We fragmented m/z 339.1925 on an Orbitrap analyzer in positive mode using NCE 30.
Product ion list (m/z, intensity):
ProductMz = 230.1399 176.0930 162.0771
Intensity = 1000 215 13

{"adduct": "[M+H]+", "formula": "C18H22N6O", "groups": "pyridine, piperidine, imidazole, pyrimidine", "smiles": "Cc1cccc(OCC2CCCN(c3ncnc4c3ncn4C)C2)n1"}
